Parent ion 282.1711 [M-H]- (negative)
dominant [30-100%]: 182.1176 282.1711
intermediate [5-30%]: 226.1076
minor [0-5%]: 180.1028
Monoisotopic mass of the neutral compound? 283.1784
What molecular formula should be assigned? C15H25NO4
Any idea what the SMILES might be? CC(C)(C)OC(=O)N1CCC2(CCC(C(=O)O)CC2)C1
MS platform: Orbitrap ID-X
Energy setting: NCE 20/45/60 merged
